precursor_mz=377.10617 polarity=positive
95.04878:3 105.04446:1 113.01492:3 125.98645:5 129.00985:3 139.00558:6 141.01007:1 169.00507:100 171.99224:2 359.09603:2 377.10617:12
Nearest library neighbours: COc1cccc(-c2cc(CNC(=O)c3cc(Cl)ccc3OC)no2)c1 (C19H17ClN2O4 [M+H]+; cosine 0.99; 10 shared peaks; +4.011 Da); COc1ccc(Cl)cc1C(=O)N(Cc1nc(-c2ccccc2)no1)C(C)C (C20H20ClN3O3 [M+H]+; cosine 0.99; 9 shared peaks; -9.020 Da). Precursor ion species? [M+H]+. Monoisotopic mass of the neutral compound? 376.0990. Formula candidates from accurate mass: C11H19ClF6N2O3 (+0.1 ppm), C19H18ClFN2O3 (-0.3 ppm), C21H22Cl2O2 (-2.1 ppm), C13H19ClFN6O2P (+2.5 ppm), C14H27Cl2FN2S2 (+3.2 ppm); 70 CHNOPSFCl formulas within 5 ppm. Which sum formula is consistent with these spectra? C19H18ClFN2O3. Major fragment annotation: 169.00507 C8H6ClO2+; 125.98645 C6H3ClO+; 113.01492 C6H6Cl+. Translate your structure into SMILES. COc1ccc(Cl)cc1C(=O)NCC1CC(=O)N(c2ccc(F)cc2)C1. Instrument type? Orbitrap ID-X. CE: merged NCE 20/30/60.
